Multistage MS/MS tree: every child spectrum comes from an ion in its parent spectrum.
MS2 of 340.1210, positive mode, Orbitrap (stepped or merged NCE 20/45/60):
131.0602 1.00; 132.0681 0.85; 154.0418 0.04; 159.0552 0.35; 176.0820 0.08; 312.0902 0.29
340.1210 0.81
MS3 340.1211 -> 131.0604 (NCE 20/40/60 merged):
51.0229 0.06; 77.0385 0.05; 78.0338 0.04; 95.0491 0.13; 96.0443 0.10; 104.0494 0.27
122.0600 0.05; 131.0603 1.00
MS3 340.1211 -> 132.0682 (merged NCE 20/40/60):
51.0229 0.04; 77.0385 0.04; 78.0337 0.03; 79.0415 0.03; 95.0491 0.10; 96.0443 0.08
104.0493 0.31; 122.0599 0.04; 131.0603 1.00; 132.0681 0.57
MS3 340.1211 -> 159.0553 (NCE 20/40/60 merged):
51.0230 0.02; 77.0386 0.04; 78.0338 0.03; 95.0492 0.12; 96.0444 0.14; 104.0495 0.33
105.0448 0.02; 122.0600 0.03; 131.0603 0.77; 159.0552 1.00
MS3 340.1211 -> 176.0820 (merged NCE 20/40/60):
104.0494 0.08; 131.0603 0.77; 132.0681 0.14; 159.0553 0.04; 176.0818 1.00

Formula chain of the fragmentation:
C19H19ClN3O+ -(C11H12ClNO)-> C8H7N2+
C19H19ClN3O+ -(C11H11ClNO)-> C8H8N2+
C19H19ClN3O+ -(C10H12ClN)-> C9H7N2O+
C19H19ClN3O+ -(C10H9Cl)-> C9H10N3O+
ADDUCT: [M+H]+
FORMULA: C19H18ClN3O
SMILES: O=C(Cc1c[nH]c2ncccc12)NC1(c2ccc(Cl)cc2)CCC1
